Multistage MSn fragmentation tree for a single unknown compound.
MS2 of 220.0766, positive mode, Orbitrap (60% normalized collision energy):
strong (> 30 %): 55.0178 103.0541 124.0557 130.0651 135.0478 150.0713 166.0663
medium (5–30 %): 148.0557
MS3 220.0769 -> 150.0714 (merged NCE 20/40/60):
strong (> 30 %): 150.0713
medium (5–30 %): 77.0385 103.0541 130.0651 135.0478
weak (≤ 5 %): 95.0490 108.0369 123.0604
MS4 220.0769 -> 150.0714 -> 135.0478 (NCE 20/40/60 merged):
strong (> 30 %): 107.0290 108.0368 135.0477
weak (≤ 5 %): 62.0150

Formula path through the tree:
C12H11FNO2+ -(C3H2O2)-> C9H9FN+ -(CH3)-> C8H6FN+
Q: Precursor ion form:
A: [M+H-H2O]+
Q: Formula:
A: C12H12FNO3
Q: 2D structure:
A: O=C(O)CCN1C(=O)CCc2cc(F)ccc21
